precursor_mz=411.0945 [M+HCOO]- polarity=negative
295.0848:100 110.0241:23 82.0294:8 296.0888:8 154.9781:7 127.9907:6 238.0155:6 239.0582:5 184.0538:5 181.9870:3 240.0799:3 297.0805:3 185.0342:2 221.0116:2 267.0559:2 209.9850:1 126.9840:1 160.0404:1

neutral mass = 366.0958
formula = C15H18ClF3N2O3
fragments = 295.0848 C14H16ClN2O3-; 239.0582 C11H12ClN2O2-; 184.0538 C9H11ClNO-; 127.9907 C5H3ClNO-; 110.0241 C5H4NO2-; 82.0294 C4H4NO-
rdbe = 6
groups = amide, alcohol, pyridine, pyrrolidine, trifluoromethyl, aryl chloride
smiles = CC(C)COc1ncc(C(=O)N2CCC(O)(C(F)(F)F)C2)cc1Cl
instrument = Bruker timsTOF Pro 2
collision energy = 40 eV
ccs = 193.3
